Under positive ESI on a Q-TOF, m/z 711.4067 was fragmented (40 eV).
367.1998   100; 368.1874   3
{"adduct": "[2M+Na]+", "neutral_mass": "344.2100", "formula": "C20H28N2O3", "precursor_ion": "C40H56N4NaO6+", "fragments": "367.1998 C20H28N2NaO3+"}
